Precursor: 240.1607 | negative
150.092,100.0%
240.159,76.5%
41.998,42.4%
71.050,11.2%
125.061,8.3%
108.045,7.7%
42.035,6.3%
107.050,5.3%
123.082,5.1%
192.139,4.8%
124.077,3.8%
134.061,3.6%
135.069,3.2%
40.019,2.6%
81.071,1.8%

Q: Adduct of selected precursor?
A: [M-H]-
Q: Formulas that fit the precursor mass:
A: C13H23NO3 (+0.8 ppm)
Q: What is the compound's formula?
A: C13H23NO3
Q: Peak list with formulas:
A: 150.092 C9H12NO-, 71.050 C4H7O-, 41.998 CNO-
Q: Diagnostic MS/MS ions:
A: 41.998 = cyanate
Q: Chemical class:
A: Fatty Acyls / Fatty amides
Q: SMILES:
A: CC=CC=C(C)C(=O)NC(CO)C(C)(O)CC
Q: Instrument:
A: Orbitrap ID-X, MSn scans merged into one pseudo-MS2
Q: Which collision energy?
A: merged NCE 20/30/40/60
